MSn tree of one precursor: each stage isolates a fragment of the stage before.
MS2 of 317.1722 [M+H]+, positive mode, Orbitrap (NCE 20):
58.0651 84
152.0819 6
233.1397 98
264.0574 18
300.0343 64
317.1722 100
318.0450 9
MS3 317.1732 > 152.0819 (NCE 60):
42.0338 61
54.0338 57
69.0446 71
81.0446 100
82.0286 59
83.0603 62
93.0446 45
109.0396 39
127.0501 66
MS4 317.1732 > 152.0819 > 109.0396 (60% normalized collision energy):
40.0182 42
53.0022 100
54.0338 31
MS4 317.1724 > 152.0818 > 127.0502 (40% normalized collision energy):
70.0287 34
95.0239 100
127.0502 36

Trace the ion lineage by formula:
C15H21N6O2+ -(C8H11N3O)-> C7H10N3O+ -(C2H5N)-> C5H5N2O+
formula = C15H20N6O2
smiles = COc1ccnc(N2CC3CN(Cc4nc(C)no4)CC3C2)n1
